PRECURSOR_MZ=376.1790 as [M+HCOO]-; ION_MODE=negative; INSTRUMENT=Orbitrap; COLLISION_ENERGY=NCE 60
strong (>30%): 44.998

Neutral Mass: 331.1808
Formula: C17H22FN5O
Precursor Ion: C18H23FN5O3-
Smiles: Cc1nccc(CNC(=O)NC(C)c2cc(F)ccc2N(C)C)n1
Name: 1-{1-[2-(dimethylamino)-5-fluorophenyl]ethyl}-3-[(2-methylpyrimidin-4-yl)methyl]urea
